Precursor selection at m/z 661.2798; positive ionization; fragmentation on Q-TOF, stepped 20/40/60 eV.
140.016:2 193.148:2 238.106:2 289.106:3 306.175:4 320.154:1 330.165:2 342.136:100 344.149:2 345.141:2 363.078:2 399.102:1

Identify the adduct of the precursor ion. [2M+Na]+
Computed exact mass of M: 319.1467
Which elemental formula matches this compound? C15H21N5OS
What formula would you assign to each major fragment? 342.136 C15H21N5NaOS+
Inferred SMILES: Cc1nc(C)c(C(=O)N2CCN(C)C(c3nccn3C)C2)s1
Assigned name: 4-(2,4-dimethyl-1,3-thiazole-5-carbonyl)-1-methyl-2-(1-methyl-1H-imidazol-2-yl)piperazine
